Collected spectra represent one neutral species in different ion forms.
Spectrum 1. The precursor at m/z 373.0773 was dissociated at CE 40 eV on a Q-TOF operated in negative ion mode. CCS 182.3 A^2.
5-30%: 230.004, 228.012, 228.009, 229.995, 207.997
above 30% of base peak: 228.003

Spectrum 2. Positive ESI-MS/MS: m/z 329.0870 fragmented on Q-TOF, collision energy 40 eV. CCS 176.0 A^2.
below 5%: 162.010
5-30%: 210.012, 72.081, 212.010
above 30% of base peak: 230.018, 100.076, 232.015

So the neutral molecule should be 328.0791 from 373.0773 as [M+HCOO]-; 328.0797 from 329.0870 as [M+H]+.
Question: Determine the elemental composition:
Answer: C15H15ClF2N2O2
Question: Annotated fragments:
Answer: from the [M+HCOO]- precursor, 228.003 C10H5ClF2NO-, 207.997 C10H4ClFNO-
Question: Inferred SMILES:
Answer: CC(C)NC(=O)COc1cc(C(F)F)nc2ccc(Cl)cc12
